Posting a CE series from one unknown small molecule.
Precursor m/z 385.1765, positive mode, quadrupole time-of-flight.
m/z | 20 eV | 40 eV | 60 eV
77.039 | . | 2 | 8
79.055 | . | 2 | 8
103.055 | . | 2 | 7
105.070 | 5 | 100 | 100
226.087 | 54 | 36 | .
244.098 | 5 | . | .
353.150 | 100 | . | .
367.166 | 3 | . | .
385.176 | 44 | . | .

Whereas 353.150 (C20H21N2O4+) is the most intense fragment under gentle conditions, 105.070 (C8H9+) prevails under harsh ones.
Q: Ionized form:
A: [M+H]+
Q: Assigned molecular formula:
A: C21H24N2O5
Q: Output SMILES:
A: COC1(CNC(=O)c2cccn(Cc3cccc(C)c3)c2=O)CC(C(=O)O)C1
